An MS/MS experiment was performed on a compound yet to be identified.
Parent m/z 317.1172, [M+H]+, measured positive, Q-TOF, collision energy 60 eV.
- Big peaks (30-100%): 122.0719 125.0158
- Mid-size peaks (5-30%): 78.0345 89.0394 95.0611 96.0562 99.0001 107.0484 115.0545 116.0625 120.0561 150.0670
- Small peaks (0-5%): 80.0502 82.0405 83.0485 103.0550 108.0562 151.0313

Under [M+H]+, neutral M equals 317.1172 - 1.0073 = 316.1099 Da.
There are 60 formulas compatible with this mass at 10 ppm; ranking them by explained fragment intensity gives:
C11H14F2N6O3 +1.2 ppm, 100%
C13H20N2O5S +2.0 ppm, 100%
C14H16N6OS -2.2 ppm, 100%
C16H17ClN4O +2.6 ppm, 100%
C15H17N4O2P +3.2 ppm, 100%
Equal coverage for C16H17ClN4O and C11H14F2N6O3 in the MS/MS; the formula we report is C16H17ClN4O (+2.6 ppm, RDBE 10).
Explained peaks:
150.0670 C7H8N3O+, loss of C9H10ClN
125.0158 C7H6Cl+, loss of C9H12N4O; chlorobenzyl
122.0719 C6H8N3+, loss of C10H10ClNO
89.0394 C7H5+, loss of C9H13ClN4O
78.0345 C5H4N+, loss of C11H14ClN3O
Cleaved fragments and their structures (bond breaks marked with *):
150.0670 *C(=O)C1CCc2nncn2C1
125.0158 *C(*)c1cccc(Cl)c1
122.0719 *C1CCc2nncn2C1
Verdict: c1(Cl)cccc(C2CN(C(=O)C3CCc4nncn4C3)C2)c1 (formula C16H17ClN4O).
